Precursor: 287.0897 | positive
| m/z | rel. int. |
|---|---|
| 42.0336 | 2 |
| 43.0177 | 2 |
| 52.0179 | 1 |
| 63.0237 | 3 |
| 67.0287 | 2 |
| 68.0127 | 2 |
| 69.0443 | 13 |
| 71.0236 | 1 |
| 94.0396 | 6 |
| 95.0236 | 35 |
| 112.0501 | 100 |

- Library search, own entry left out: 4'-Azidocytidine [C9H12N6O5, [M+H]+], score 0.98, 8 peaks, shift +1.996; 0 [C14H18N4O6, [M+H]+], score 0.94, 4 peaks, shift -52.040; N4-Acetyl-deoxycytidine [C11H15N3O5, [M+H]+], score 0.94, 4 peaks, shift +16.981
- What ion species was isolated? [M+H]+
- Formula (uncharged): C9H11FN6O4
- Suggested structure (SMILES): [N-]=[N+]=NC1(CO)OC(n2ccc(N)nc2=O)C(F)C1O
- Name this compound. Azvudine
- Which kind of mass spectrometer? Orbitrap ID-X
- Collision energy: NCE 60
